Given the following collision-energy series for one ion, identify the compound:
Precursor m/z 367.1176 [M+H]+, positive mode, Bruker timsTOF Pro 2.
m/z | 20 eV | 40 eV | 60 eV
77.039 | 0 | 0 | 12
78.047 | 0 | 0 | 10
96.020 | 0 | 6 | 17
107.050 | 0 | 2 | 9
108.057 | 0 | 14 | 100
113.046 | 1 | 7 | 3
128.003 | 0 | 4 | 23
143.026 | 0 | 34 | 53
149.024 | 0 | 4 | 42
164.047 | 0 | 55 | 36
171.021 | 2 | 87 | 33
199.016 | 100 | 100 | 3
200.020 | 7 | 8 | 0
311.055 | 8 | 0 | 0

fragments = 199.016 C9H8ClO3+; 171.021 C8H8ClO2+; 149.024 C8H5O3+; 143.026 C7H8ClO+; 96.020 C3H2N3O+; 78.047 C6H6+; 77.039 C6H5+
formula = C16H19ClN4O4
smiles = COc1ccc(C(NC(=O)c2ncn(C(C)(C)C)n2)C(=O)O)cc1Cl
name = 2-[(1-tert-butyl-1H-1,2,4-triazol-3-yl)formamido]-2-(3-chloro-4-methoxyphenyl)acetic acid
